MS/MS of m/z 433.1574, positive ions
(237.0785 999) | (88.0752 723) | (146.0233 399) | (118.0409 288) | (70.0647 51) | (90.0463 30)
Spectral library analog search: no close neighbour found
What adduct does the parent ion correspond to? [M+H]+
Anyone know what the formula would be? C25H24N2O3S
Proposed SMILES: c1ccccc1SCc1ccc(C(=O)Nc2ccccc2C(=O)N2CCOCC2)cc1
Instrument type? Orbitrap ID-X
Energy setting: NCE 60
